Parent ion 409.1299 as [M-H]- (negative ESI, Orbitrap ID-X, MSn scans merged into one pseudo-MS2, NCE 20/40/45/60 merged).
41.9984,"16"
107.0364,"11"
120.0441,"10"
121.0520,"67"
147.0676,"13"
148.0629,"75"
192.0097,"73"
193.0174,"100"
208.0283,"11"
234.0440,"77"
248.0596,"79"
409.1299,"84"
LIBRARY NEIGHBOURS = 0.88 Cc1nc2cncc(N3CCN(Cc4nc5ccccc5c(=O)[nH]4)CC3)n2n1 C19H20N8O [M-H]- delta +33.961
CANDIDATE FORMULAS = C19H19ClN8O (+0.3 ppm), C23H22O7 (+1.5 ppm), C21H24F2O4S (+2.0 ppm), C18H24Cl2N6O (-4.1 ppm); 95 CHNOPSFCl formulas within 5 ppm
FORMULA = C19H19ClN8O
PRECURSOR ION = C19H18ClN8O-
DIAGNOSTIC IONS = 41.9984 = cyanate
SMILES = c1(Cl)ccc2nc(CN3CCN(c4cncc5nc(C)nn45)CC3)[nH]c(=O)c2c1
